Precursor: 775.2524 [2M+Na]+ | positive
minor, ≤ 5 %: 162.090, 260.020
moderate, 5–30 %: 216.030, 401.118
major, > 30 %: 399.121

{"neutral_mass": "376.1302", "formula": "C18H21ClN4O3", "smiles": "Cc1nc(C(=O)N2CCCCC2CCC(=O)O)nn1-c1ccccc1Cl", "instrument": "Bruker timsTOF Pro 2", "collision_energy": "60 eV", "ccs": "273.6"}
